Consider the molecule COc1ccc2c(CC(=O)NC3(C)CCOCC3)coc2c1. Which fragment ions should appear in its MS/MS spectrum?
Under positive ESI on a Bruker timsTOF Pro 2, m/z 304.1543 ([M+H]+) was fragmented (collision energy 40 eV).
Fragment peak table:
# peak_mz,Relative %
161.060,100
135.081,16
163.076,8
189.055,8
136.077,7
133.065,5
164.072,4
105.071,4
